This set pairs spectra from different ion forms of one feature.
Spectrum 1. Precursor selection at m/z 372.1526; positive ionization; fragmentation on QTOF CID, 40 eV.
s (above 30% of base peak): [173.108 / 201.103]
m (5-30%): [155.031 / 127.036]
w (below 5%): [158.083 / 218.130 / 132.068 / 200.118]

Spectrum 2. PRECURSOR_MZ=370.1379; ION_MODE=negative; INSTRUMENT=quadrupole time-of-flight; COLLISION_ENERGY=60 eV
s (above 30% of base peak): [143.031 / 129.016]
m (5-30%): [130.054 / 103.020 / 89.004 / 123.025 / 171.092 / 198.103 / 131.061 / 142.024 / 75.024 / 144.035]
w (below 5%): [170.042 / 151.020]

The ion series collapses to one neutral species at 371.1453 from 372.1526 as [M+H]+, 371.1452 from 370.1379 as [M-H]-.
FORMULA: C20H19F2N3O2
FRAGMENTS: from the [M-H]- precursor, 143.031 C7H5F2O-; 130.054 C8H6N2-; 129.016 C6H3F2O-; 123.025 C7H4FO-; 89.004 C6HO-
SMILES: CC(C)(Cc1nc2ccccc2[nH]1)C(=O)NC1COc2cc(F)cc(F)c21
